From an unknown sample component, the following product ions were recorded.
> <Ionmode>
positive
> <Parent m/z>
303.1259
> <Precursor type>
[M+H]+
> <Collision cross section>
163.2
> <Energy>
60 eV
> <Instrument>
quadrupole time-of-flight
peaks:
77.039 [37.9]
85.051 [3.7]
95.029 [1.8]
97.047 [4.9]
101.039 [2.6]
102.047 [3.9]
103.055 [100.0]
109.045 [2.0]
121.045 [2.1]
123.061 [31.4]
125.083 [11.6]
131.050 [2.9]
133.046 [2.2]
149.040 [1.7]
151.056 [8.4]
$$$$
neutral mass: 302.1179
fragments: 151.056 C9H8FO+; 125.083 C5H9N4+; 123.061 C8H8F+; 103.055 C8H7+; 85.051 C2H5N4+; 77.039 C6H5+
formula: C15H15FN4O2
smiles: C1(n2cnnc2NC(=O)C2CCOc3c(F)cccc32)CC1
name: N-(4-cyclopropyl-4H-1,2,4-triazol-3-yl)-8-fluoro-3,4-dihydro-2H-1-benzopyran-4-carboxamide
